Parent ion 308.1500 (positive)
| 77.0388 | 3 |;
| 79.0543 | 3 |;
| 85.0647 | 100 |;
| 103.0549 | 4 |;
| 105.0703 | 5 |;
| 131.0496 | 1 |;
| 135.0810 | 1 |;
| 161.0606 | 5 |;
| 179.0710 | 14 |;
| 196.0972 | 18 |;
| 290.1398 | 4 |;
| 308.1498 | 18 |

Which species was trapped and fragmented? [M+H]+. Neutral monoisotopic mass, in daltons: 307.1420. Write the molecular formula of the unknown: C16H21NO5. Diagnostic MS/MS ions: 77.0388 = phenyl. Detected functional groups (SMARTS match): carboxylic acid; amide; methoxy; benzene ring. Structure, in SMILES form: COc1cc(C(=O)O)ccc1CCNC(=O)C1(C)CCCO1. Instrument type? Bruker timsTOF Pro 2. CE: stepped 20/40/60 eV. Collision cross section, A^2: 171.6.
